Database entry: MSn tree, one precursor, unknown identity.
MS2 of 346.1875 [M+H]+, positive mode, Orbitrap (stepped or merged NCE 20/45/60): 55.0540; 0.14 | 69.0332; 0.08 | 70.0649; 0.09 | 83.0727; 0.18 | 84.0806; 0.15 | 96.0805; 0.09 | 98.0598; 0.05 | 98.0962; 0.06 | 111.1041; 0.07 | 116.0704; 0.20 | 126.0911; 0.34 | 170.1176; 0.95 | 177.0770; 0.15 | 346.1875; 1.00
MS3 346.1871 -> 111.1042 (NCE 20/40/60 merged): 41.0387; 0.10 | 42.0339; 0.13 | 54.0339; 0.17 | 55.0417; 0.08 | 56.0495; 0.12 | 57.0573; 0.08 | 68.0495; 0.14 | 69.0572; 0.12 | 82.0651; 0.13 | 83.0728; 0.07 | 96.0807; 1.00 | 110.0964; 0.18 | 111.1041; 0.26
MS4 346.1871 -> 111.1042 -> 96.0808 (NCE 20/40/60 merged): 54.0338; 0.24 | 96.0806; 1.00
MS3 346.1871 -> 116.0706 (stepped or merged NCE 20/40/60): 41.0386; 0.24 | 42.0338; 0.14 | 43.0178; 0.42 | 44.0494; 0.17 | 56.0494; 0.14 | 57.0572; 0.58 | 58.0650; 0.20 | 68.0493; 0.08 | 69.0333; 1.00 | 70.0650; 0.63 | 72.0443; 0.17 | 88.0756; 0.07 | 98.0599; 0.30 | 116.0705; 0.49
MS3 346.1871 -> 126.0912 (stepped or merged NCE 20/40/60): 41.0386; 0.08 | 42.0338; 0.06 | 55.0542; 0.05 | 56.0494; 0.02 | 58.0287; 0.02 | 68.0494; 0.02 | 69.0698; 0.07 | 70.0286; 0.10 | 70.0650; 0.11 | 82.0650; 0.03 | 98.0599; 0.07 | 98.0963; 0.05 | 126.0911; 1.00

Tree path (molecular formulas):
C17H24N5O3+ -(C10H11N4O3)-> C7H13N+ -(CH3)-> C6H10N+
C17H24N5O3+ -(C12H14N4O)-> C5H10NO2+
C17H24N5O3+ -(C10H12N4O2)-> C7H12NO+
Identify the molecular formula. C17H23N5O3
What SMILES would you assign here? Cn1cc(-c2cnc(OC3CCN(C4COCC4O)CC3)nc2)cn1
